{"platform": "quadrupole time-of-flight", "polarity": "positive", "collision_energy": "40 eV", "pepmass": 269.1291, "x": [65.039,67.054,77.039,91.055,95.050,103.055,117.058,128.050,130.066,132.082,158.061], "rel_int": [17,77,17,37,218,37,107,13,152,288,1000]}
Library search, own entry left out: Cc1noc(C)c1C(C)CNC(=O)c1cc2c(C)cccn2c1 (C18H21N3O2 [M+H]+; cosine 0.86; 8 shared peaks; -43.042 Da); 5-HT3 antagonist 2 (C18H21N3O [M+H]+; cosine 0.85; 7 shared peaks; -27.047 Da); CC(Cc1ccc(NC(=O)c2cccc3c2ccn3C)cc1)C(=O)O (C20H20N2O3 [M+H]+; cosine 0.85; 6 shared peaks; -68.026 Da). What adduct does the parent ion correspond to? [M+H]+. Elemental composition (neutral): C16H16N2O2. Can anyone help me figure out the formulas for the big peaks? 158.061 C10H8NO+; 132.082 C9H10N+; 130.066 C9H8N+; 117.058 C8H7N+; 95.050 C6H7O+. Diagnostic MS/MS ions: 130.066 = indolylmethyl (quinolinium). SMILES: Cn1cc(C(=O)NCCc2ccco2)c2ccccc21.
